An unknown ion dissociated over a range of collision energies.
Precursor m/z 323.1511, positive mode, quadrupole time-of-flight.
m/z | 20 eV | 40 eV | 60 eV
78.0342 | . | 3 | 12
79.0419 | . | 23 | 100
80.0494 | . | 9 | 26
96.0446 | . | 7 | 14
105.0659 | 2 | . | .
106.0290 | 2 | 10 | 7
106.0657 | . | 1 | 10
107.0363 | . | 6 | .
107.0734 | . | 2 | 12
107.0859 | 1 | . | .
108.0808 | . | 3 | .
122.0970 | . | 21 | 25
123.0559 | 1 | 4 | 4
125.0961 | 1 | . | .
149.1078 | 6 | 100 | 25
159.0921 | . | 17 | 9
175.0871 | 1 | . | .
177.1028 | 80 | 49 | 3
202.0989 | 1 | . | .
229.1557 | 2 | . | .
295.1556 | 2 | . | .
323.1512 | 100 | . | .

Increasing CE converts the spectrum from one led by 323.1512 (C18H19N4O2+) to one led by 79.0419 (C5H5N+).
adduct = [M+H]+
fragments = 177.1028 C10H13N2O+, 159.0921 C10H11N2+, 149.1078 C9H13N2+, 106.0290 C6H4NO+, 96.0446 C5H6NO+, 80.0494 C5H6N+, 79.0419 C5H5N+, 78.0342 C5H4N+
formula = C18H18N4O2
smiles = CC(C)C(NC(=O)c1ccncc1)c1nc(-c2ccccc2)no1
